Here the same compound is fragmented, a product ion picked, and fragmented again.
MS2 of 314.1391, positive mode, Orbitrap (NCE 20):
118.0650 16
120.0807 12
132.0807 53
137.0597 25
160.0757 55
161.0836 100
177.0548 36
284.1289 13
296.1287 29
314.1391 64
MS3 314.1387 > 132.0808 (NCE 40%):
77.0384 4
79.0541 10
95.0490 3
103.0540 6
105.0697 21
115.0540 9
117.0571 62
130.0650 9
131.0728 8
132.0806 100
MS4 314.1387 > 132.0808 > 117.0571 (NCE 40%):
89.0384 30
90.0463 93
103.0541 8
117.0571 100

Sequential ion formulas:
C18H20NO4+ -(C9H10O4)-> C9H10N+ -(CH3)-> C8H7N+
{"adduct": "[M+H]+", "formula": "C18H19NO4", "smiles": "COc1cc(CO)ccc1OCC(=O)N1CCc2ccccc21"}
